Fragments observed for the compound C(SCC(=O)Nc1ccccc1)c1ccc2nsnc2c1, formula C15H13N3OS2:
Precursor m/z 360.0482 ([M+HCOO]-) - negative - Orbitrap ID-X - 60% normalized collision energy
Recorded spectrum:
41.0027 / 26 = C2HO-, 41.9980 / 3 = CNO-, 44.9977 / 15, 92.0499 / 83 = C6H6N-, 131.0369 / 6, 137.0171 / 9 = C6H5N2S-, 152.9703 / 4, 161.0170 / 21, 175.0200 / 10, 179.9811 / 100, 188.0039 / 6, 252.0593 / 4
